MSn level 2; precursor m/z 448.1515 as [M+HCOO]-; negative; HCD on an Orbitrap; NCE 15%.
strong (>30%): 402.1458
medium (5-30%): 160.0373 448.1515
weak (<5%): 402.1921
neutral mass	403.1541
candidate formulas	C16H26F4NO4P (-0.6 ppm), C18H24F3N3O2S (-2.1 ppm), C14H30ClN3O6S (-2.7 ppm), C9H23F5N7O3P (+3.2 ppm); 64 CHNOPSFCl formulas within 5 ppm
formula	C18H24F3N3O2S
rdbe	7
groups	tertiary amine; urea; thioether; benzene ring; trifluoromethyl
smiles	O=C(NCC1(N2CCSCC2)CCOCC1)Nc1cccc(C(F)(F)F)c1
